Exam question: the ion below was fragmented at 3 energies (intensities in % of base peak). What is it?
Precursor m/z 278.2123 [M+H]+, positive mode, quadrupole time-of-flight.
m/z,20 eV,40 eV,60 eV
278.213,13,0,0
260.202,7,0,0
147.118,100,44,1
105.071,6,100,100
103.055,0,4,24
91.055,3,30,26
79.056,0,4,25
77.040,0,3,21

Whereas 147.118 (C11H15+) is the most intense fragment under gentle conditions, 105.071 (C8H9+) prevails under harsh ones.
Note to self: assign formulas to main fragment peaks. 147.118 C11H15+, 105.071 C8H9+, 103.055 C8H7+, 91.055 C7H7+, 79.056 C6H7+, 77.040 C6H5+
Determine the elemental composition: C17H27NO2
In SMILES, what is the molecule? CC(C)Cc1ccc(CNCC2(O)CCOCC2)cc1
